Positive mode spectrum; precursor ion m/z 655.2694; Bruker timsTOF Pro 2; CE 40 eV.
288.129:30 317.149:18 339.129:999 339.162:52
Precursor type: [2M+Na]+. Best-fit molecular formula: C15H19F3N2O2. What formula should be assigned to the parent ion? C30H38F6N4NaO4+. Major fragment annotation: 339.129 C15H19F3N2NaO2+.
